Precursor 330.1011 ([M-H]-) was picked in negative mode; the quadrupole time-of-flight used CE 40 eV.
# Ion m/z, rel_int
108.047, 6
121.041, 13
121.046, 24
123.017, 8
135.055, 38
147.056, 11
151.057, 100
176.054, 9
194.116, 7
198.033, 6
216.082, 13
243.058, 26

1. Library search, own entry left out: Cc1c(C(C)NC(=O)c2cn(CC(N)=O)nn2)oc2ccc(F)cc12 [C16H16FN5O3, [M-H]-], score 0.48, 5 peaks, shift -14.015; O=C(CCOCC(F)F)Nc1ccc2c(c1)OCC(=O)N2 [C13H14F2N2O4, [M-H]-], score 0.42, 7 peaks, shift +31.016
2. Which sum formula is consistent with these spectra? C15H14FN5O3
3. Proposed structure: Cc1c(CNC(=O)c2cn(CC(N)=O)nn2)oc2ccc(F)cc12
